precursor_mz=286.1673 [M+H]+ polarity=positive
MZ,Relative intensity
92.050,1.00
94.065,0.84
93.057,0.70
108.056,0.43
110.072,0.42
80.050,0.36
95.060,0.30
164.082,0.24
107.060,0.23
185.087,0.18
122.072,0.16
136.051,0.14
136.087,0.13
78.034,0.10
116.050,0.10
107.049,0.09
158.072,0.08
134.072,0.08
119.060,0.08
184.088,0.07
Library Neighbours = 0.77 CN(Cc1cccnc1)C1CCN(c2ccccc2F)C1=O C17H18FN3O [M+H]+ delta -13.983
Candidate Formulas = C13H24N3O2P (-2.1 ppm), C15H19N5O (+3.7 ppm), C11H25ClFN3O2 (-6.7 ppm), C12H23N5OS (-8.1 ppm); 14 CHNOPSFCl formulas within 10 ppm
Formula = C15H19N5O
Precursor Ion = C15H20N5O+
Smiles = CN(Cc1cccnc1)C1CCN(c2cnn(C)c2)C1=O
Instrument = Bruker timsTOF Pro 2
Collision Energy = 60 eV
